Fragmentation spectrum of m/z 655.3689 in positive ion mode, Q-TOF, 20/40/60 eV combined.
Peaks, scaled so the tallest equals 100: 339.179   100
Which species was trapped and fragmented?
[2M+Na]+
Mass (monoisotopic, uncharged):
316.1899
From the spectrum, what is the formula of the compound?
C17H24N4O2
Major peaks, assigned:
339.179 C17H24N4NaO2+
In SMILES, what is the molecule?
CN(C)c1ccc(C(=O)NC2C3CCOC3C23CCCC3)nn1
